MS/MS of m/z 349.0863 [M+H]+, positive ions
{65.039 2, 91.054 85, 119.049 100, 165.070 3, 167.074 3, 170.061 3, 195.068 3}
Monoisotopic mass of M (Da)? 348.0780. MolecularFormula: C16H16N2O5S. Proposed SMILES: Cc1ccccc1C(=O)Nc1cccc(S(=O)(=O)NCC(=O)O)c1. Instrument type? Bruker timsTOF Pro 2. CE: 60 eV. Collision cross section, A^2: 178.8.
